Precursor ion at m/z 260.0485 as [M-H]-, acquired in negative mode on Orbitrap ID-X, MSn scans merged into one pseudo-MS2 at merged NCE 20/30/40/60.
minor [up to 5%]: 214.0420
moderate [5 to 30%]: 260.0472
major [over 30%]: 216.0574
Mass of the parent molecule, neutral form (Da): 261.0557. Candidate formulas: C14H12ClNO2 (+0.5 ppm), C6H16ClN3O4S (+3.0 ppm), C10H10F3N3S (+3.9 ppm); 15 CHNOPSFCl formulas within 5 ppm. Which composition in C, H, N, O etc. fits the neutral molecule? C14H12ClNO2. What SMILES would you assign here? Cc1c(Cl)cccc1Nc1ccccc1C(=O)O. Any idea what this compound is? tolfenamic acid.
